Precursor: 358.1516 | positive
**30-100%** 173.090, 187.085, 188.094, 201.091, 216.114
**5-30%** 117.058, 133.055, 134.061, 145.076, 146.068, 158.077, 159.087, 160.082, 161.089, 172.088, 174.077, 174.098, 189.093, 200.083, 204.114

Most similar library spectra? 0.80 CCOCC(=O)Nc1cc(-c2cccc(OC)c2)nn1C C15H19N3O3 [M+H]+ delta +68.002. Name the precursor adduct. [M+H]+. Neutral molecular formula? C17H19N5O4. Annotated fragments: 216.114 C12H14N3O+, 204.114 C11H14N3O+, 200.083 C11H10N3O+, 172.088 C10H10N3+, 145.076 C9H9N2+. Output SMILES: COc1cccc(-c2cc(NC(=O)COCc3nc(C)no3)n(C)n2)c1. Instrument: Bruker timsTOF Pro 2. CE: 60 eV. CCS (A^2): 188.2.
